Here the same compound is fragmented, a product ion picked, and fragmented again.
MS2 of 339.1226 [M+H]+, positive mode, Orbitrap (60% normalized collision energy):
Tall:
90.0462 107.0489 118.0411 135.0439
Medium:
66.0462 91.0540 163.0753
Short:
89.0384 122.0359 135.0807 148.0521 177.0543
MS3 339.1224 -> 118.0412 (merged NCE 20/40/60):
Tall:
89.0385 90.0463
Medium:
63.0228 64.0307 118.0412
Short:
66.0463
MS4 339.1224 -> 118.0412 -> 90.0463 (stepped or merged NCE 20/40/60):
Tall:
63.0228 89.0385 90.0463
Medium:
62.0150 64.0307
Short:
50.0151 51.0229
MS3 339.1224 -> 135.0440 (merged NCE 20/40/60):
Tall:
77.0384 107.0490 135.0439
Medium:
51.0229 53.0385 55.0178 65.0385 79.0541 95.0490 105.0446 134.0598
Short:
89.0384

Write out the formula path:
C20H19O5+ -(C12H13O4)-> C8H6O+ -(CO)-> C7H6+
C20H19O5+ -(C12H12O3)-> C8H7O2+
{"formula": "C20H18O5", "smiles": "CCOC(=O)c1ccc(COc2ccc3c(C)cc(=O)oc3c2)cc1", "name": "ethyl 4-{[(4-methyl-2-oxo-2H-chromen-7-yl)oxy]methyl}benzoate"}
